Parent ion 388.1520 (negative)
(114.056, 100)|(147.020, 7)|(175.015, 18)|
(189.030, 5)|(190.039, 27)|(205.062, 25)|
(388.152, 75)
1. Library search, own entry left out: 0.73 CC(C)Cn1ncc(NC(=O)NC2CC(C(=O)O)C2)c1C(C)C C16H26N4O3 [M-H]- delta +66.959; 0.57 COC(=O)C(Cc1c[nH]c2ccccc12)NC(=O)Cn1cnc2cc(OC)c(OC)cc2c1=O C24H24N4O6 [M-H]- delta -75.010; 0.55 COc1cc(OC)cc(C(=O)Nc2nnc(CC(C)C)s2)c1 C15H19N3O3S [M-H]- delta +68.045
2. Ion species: [M-H]-
3. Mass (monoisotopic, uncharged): 389.1587
4. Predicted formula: C19H23N3O6
5. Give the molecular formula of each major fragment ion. 205.062 C10H9N2O3-, 189.030 C9H5N2O3-, 114.056 C5H8NO2-
6. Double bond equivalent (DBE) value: 10
7. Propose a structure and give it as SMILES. COc1cc2ncn(CCCC(=O)N3CCCC3C(=O)O)c(=O)c2cc1OC
8. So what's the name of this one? (2R)-1-[4-(6,7-dimethoxy-4-oxo-3,4-dihydroquinazolin-3-yl)butanoyl]pyrrolidine-2-carboxylic acid
9. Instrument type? Bruker timsTOF Pro 2
10. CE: 20/40/60 eV combined
11. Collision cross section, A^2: 199.9
